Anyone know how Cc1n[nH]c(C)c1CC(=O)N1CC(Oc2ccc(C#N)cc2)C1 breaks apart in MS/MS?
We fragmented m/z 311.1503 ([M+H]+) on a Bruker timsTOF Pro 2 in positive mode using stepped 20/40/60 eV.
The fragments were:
68.0503 37
69.0577 30
109.0766 838
132.0449 26
137.0713 87
166.0979 46
175.0871 25
311.1512 999
Collision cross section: 186.8
